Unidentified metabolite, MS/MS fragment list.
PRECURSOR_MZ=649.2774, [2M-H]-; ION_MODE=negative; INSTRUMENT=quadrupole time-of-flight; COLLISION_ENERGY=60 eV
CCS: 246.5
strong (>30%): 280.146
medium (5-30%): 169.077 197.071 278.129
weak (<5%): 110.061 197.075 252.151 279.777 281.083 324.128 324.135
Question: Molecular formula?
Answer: C18H19N3O3
Question: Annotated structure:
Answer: Cc1nc(-c2ccccc2)ncc1C(=O)N1CCCCC1C(=O)O
